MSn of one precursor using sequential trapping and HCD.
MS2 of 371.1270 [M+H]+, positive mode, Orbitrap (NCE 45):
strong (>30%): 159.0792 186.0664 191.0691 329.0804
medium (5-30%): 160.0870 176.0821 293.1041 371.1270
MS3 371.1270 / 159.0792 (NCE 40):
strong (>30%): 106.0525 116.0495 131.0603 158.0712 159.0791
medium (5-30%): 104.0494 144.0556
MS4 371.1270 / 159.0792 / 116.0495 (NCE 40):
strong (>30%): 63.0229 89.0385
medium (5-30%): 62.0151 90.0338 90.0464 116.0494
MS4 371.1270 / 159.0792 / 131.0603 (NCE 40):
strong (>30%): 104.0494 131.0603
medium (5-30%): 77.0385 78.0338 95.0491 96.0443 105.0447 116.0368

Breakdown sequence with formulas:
C19H20ClN4O2+, minus C10H11ClNO2 gives C9H9N3+, minus CH3N2 gives C8H6N+
C19H20ClN4O2+, minus C10H11ClNO2 gives C9H9N3+, minus CH2N gives C8H7N2+
Question: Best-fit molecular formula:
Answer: C19H19ClN4O2
Question: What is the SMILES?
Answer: CCCOc1ccc(NC(=O)c2cncc(-c3cnn(C)c3)c2)cc1Cl
Question: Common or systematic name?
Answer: N-(3-chloro-4-propoxyphenyl)-5-(1-methyl-1H-pyrazol-4-yl)pyridine-3-carboxamide
